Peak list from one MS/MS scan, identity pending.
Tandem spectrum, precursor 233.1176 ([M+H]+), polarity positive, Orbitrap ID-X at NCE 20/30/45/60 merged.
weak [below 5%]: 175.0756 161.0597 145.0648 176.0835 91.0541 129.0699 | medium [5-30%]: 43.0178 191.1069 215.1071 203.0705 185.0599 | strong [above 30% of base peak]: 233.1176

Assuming [M+H]+, what neutral mass results? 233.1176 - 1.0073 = 232.1103 Da.
4 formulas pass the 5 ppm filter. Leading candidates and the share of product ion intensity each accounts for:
C7H16N6OS -1.3 ppm, 87%
C14H16O3 +1.6 ppm, 93%
C11H17FO4 -3.3 ppm, 25%
Under C14H16O3, m/z 145.0648 reads as C10H9O+; under C7H16N6OS it has no valid formula.
Looks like C14H16O3 is the answer: fragments fit, +1.6 ppm, RDBE 7.
Explained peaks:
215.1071 C14H15O2+, loss of water (H2O)
203.0705 C12H11O3+, loss of C2H6
191.1069 C12H15O2+, loss of C2H2O
185.0599 C12H9O2+, loss of C2H8O
176.0835 C11H12O2+, loss of C3H5O
175.0756 C11H11O2+, loss of C3H6O
161.0597 C10H9O2+, loss of C4H8O
145.0648 C10H9O+, loss of C4H8O2
43.0178 C2H3O+, loss of C12H14O2
Product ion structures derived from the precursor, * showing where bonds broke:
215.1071 *c1cc(OC)c(C(C)=O)cc1C=CC(*)(C)C
191.1069 *c1cc2c(cc1OC)OC(C)(C)C=C2
Pathway/superclass/class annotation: Terpenoids; Meroterpenoids; Merohemiterpenoids
Which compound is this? Encecalin, C14H16O3, SMILES COc1cc2c(cc1C(C)=O)C=CC(C)(C)O2.
